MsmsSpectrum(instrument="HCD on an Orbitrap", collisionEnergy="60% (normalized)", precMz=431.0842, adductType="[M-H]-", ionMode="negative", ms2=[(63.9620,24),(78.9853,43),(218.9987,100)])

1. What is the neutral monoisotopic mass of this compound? 432.0911
2. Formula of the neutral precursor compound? C21H21ClN2O4S
3. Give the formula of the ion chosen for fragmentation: C21H20ClN2O4S-
4. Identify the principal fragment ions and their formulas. 78.9853 CH3O2S-; 63.9620 O2S-
5. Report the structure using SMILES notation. c1cc(Cn2cc(S(=O)(=O)CC(=O)N3CCOCC3)c3ccccc32)ccc1Cl
